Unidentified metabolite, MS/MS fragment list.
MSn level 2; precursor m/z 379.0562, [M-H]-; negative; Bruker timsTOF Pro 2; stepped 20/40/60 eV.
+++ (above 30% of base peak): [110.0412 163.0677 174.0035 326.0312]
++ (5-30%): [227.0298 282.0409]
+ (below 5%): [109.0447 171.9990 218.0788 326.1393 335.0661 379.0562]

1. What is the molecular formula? C17H14F2N2O4S
2. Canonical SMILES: c1cc(F)ccc1N(CCC#N)S(=O)(=O)c1cc(C(=O)O)cc(F)c1C
